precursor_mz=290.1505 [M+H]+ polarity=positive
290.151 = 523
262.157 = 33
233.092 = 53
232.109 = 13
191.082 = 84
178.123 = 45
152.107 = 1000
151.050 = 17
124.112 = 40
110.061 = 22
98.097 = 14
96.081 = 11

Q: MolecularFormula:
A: C15H19N3O3
Q: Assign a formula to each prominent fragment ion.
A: 233.092 C12H13N2O3+; 191.082 C10H11N2O2+; 178.123 C11H16NO+; 152.107 C9H14NO+; 124.112 C8H14N+
Q: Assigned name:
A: 1-cyclopropyl-6-(1,2-oxazole-3-carbonyl)-decahydro-1,6-naphthyridin-2-one
Q: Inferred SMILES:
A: O=C(c1ccon1)N1CCC2C(CCC(=O)N2C2CC2)C1
Q: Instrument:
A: Bruker timsTOF Pro 2
Q: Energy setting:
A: 20 eV
Q: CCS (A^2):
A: 163.7
